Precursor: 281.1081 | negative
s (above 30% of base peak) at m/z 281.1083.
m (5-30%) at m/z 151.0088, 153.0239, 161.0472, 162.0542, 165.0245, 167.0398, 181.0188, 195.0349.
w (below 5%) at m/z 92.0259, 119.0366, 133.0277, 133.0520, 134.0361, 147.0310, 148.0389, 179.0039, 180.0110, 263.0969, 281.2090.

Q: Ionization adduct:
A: [M-H]-
Q: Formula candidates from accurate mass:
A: C20H14N2 (-1.1 ppm), C12H18N4O2S (+1.2 ppm), C7H19ClN8S (+4.2 ppm); 26 CHNOPSFCl formulas within 10 ppm
Q: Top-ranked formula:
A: C12H18N4O2S
Q: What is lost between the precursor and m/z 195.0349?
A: C5H10O
Q: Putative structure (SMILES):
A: C1(=O)CSc2ncnc(NCC(O)(CC)CC)c2N1
Q: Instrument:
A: Bruker timsTOF Pro 2
Q: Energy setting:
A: stepped 20/40/60 eV
Q: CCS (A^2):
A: 167.7
